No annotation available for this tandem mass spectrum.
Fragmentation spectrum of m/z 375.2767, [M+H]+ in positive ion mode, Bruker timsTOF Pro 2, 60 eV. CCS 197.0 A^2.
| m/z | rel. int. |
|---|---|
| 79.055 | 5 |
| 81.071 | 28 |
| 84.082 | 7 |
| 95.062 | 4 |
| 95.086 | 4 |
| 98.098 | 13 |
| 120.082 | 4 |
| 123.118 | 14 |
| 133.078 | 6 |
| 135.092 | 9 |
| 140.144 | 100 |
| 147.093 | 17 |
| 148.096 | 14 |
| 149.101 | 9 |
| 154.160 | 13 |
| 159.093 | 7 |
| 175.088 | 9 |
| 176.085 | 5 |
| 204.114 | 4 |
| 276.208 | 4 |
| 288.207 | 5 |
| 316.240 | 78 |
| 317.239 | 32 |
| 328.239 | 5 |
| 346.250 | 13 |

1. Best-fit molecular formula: C21H34N4O2
2. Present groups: amide; secondary amine; imidazole
3. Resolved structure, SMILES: CC(C)C1CCCCCN1C(=O)Cn1cnc2c1CCNC21CCOCC1
